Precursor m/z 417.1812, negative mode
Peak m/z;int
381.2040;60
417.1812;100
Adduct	[M+Cl]-
Formula	C20H26N6O2
Fragments	381.2040 C20H25N6O2-
Smiles	c1(Cn2cc(NC(=O)C3CCCN(C(=O)N4CCCC4)C3)cn2)ccncc1
Instrument	Orbitrap ID-X
Collision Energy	15% (normalized)
